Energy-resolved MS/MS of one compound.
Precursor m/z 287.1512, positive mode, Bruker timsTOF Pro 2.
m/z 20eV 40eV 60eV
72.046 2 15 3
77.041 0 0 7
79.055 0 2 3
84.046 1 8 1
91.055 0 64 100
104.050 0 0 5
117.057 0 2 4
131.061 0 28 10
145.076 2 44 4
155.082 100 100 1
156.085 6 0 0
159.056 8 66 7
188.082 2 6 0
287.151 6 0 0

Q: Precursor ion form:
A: [M+H]+
Q: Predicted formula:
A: C15H18N4O2
Q: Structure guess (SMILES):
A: CCNC(=O)C1CN(c2nc(-c3ccc(C)cc3)no2)C1
